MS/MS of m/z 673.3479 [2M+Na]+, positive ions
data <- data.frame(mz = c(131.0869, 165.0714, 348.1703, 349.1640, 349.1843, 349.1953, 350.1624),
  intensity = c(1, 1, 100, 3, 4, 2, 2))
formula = C19H23N3O2
precursor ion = C38H46N6NaO4+
groups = amide; benzene ring; pyrazole
smiles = CC(C)C1CN(C(=O)c2c[nH]nc2C2CCOC2)c2ccccc21
instrument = Bruker timsTOF Pro 2
collision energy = 60 eV
ccs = 256.9
